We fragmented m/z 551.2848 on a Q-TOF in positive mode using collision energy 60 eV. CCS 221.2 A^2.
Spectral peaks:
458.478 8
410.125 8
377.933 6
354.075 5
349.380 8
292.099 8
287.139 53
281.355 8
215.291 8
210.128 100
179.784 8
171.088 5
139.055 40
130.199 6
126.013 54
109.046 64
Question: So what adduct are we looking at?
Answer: [2M+Na]+
Question: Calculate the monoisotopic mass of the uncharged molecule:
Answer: 264.1474
Question: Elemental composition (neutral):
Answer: C14H20N2O3
Question: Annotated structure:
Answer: COc1cccc(OC(C)CNC(=O)NC2CC2)c1
